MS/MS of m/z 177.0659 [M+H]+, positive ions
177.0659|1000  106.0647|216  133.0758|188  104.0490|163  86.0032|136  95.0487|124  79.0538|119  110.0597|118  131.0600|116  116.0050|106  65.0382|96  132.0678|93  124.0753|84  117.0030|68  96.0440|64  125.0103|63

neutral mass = 176.0586
formula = C9H8N2O2
fragments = 133.0758 C8H9N2+; 132.0678 C8H8N2+; 131.0600 C8H7N2+
smiles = Cc1cccn2ncc(C(=O)O)c12
instrument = Orbitrap ID-X
collision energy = NCE 20/45/60 merged
